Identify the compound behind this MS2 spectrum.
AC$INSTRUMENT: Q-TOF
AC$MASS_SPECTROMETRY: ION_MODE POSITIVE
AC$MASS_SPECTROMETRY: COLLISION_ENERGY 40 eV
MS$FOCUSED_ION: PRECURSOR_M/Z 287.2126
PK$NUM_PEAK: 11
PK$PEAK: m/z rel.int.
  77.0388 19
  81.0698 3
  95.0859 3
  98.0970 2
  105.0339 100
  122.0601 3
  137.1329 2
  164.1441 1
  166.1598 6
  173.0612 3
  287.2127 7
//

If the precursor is [M+H]+, then M = 287.2126 - 1.0073 = 286.2053 Da.
8 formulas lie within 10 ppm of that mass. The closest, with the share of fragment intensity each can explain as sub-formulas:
C15H27FN2O2 -1.2 ppm, 11%
C18H26N2O +2.8 ppm, 98%
C16H31O2P -2.9 ppm, 5%
C11H23FN8 +8.2 ppm, 25%
C15H30N2OS -8.9 ppm, 11%
On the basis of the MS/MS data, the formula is C18H26N2O (+2.8 ppm; 7 rings and double bonds).
Formulas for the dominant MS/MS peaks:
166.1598 C11H20N+, loss of C7H7NO
105.0339 C7H5O+, loss of C11H22N2; benzoyl
77.0388 C6H5+, loss of C12H22N2O; phenyl
In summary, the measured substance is O=C(c1ccccc1)N1CCCCCC1C1CCNCC1, of composition C18H26N2O.
